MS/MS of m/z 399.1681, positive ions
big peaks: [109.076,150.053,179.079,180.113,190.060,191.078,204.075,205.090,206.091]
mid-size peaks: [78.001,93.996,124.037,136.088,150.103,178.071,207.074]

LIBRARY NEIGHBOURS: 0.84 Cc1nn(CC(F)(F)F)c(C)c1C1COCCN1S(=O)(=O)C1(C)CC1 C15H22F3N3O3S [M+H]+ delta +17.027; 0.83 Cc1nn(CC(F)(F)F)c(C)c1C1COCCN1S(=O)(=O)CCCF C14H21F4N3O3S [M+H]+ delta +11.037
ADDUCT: [M+H]+
CANDIDATE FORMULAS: C10H20F6N8O2 (-1.3 ppm), C15H25F3N4O3S (+2.2 ppm), C11H24F2N10S2 (+3.4 ppm), C15H28ClF5N2S (+6.6 ppm), C15H22F4N4O4 (+7.8 ppm); 119 CHNOPSFCl formulas within 10 ppm
FORMULA: C15H25F3N4O3S
FRAGMENTS: 206.091 C8H11F3N3+; 204.075 C8H9F3N3+; 180.113 C9H14N3O+; 179.079 C7H10F3N2+; 150.103 C8H12N3+; 109.076 C6H9N2+; 93.996 CH4NO2S+; 78.001 CH4NOS+
SMILES: Cc1nn(CC(F)(F)F)c(C)c1C1COCCN1S(=O)(=O)N(C)C(C)C
INSTRUMENT: Bruker timsTOF Pro 2
COLLISION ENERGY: 60 eV
CCS: 184.4
